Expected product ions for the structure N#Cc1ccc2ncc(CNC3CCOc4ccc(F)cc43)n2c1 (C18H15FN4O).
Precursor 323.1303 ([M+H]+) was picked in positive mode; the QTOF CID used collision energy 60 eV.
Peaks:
m/z        int
104.0613   59
117.0445   46
144.0568   100
236.0715   7
Collision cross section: 169.2
